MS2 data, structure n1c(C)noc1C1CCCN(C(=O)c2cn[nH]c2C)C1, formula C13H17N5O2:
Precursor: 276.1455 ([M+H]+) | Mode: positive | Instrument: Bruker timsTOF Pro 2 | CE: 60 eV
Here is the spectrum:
HIGH (>30%): 109.0406 [C5H5N2O+]. MID (5-30%): 139.0873 [C7H11N2O+], 82.0299 [C4H4NO+]. LOW (<5%): 95.0611 [C5H7N2+], 82.0660 [C5H8N+].
